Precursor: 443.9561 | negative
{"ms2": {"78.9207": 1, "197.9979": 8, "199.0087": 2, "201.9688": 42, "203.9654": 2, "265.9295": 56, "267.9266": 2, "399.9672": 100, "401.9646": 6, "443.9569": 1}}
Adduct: [M-H]-
Formula: C16H13BrFNO6S
Precursor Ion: C16H12BrFNO6S-
Fragments: 399.9672 C15H12BrFNO4S-; 265.9295 C7H6BrFNO2S-; 201.9688 C7H6BrFN-
Groups: carboxylic acid, aniline nitrogen, sulfonamide, benzene ring, aryl fluoride, aryl bromide
Smiles: Fc1cc(Br)ccc1N(C)S(=O)(=O)c1cc2c(c(C(=O)O)c1)OCCO2
Instrument: Bruker timsTOF Pro 2
Collision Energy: 20 eV
Ccs: 190.8
